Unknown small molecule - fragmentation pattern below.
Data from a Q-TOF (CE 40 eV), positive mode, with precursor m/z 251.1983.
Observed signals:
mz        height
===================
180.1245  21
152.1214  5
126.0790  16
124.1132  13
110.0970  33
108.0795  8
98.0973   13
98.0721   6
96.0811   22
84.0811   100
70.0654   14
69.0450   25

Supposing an [M+H]+ ion, M works out to 251.1983 - 1.0073 = 250.1910 Da.
Filtering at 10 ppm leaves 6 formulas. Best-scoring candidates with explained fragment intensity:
C12H22N6 +1.7 ppm, 95%
C9H23FN6O -2.9 ppm, 54%
C11H26N2O4 +7.1 ppm, 8%
C16H26O2 -9.0 ppm, 4%
Going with C12H22N6 here - most fragments fit it, +1.7 ppm off, RDBE 5.
Fragment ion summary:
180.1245 C8H14N5+, loss of pyrrolidine (C4H9N)
126.0790 C4H8N5+, loss of C8H15N
124.1132 C8H14N+, loss of C4H9N5
110.0970 C7H12N+, loss of C5H11N5
108.0795 C7H10N+, loss of C5H13N5
98.0973 C6H12N+, loss of C6H11N5
96.0811 C6H10N+, loss of C6H13N5
84.0811 C5H10N+, loss of C7H13N5; tetrahydropyridinium (piperidine type)
70.0654 C4H8N+, loss of C8H15N5; pyrrolinium (proline/pyrrolidine immonium)
These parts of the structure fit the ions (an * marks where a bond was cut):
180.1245 *C1CCN(Cc2nnn(C)n2)CC1
70.0654 *N1CCCC1
Record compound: 1-[(2-methyl-2H-1,2,3,4-tetrazol-5-yl)methyl]-4-(pyrrolidin-1-yl)piperidine [C12H22N6] Cn1nnc(CN2CCC(N3CCCC3)CC2)n1
